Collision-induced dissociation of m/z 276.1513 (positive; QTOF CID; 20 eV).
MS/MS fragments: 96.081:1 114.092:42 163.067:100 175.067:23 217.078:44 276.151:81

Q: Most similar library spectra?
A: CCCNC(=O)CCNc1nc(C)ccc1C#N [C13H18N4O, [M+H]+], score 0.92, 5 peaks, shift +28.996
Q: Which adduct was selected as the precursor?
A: [M+H]+
Q: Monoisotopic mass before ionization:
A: 275.1434
Q: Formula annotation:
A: C15H18FN3O
Q: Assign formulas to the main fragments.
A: 217.078 C12H10FN2O+; 163.067 C9H8FN2+; 114.092 C6H12NO+
Q: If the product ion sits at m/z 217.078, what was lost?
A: C3H9N
Q: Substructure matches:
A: amide; benzene ring; pyridine; aryl fluoride
Q: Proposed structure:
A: CCCNC(=O)CCNc1ccc2ccc(F)cc2n1
Q: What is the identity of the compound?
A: 3-[(7-fluoroquinolin-2-yl)amino]-N-propylpropanamide
